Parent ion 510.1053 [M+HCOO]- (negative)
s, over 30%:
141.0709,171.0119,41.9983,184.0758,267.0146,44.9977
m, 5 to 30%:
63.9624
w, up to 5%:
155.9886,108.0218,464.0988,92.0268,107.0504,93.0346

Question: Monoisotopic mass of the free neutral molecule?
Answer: 465.1069
Question: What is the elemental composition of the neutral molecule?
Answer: C25H23NO4S2
Question: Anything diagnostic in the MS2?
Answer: 41.9983 = cyanate
Question: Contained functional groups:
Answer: amide; sulfone; methoxy; benzene ring; thiophene
Question: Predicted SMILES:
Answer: COc1ccc(S(=O)(=O)C(CNC(=O)Cc2cccc3ccccc23)c2cccs2)cc1
Question: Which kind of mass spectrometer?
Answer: Orbitrap ID-X, MSn scans merged into one pseudo-MS2
Question: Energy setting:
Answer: merged NCE 15/20/40/60
